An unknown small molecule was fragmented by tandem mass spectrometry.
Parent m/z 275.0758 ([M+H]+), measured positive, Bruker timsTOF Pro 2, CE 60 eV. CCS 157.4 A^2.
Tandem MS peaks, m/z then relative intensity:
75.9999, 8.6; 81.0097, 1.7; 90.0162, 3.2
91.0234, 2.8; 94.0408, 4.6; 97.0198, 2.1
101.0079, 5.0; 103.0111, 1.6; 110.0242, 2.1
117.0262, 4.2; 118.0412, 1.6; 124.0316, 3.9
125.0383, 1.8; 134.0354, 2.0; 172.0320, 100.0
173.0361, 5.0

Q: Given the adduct [M+H]+, what is the neutral mass? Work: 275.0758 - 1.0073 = 274.0685 Da.
36 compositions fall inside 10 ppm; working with C10H9F3N4O2 (+2.8 ppm; RDBE 7).
The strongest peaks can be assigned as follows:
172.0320 C6H4F2N3O+, loss of C4H6FNO
117.0262 C4H3F2N2+, loss of C6H7FN2O2
In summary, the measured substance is Cc1cc(C(=O)Nc2cn(C)nc2C(F)(F)F)no1, of composition C10H9F3N4O2.
